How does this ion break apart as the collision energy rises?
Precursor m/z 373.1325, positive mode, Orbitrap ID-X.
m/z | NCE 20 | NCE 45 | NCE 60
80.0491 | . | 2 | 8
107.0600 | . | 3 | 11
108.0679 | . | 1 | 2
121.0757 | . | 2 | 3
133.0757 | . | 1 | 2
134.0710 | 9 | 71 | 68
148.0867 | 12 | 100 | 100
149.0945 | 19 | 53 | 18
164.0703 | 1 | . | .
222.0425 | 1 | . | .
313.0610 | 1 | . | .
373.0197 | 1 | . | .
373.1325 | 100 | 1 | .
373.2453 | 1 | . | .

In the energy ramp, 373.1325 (C18H21N4O3S+) starts as the base peak and 148.0867 (C8H10N3+) ends as it.
{"adduct": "[M+H]+", "fragments": "149.0945 C8H11N3+; 148.0867 C8H10N3+; 134.0710 C7H8N3+; 107.0600 C6H7N2+", "formula": "C18H20N4O3S", "smiles": "Cc1ncc(NS(=O)(=O)c2ccc3c(c2)CCCC(=O)N3)c(C2CC2)n1"}
